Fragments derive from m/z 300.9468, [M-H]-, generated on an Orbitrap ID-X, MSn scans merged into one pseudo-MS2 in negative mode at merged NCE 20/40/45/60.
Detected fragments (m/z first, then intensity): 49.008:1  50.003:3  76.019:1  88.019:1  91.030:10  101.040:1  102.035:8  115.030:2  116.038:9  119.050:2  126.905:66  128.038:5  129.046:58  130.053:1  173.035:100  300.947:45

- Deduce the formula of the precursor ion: C9H6IN2O2-
- Write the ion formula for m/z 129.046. C8H5N2-
- What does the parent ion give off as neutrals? HI (hydrogen iodide) to 173.035
- What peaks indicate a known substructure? 126.905 = iodide
- Suggest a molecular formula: C9H7IN2O2
- Index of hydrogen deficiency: 7
- SMILES: COC(=O)c1cc2[nH]ncc2cc1I
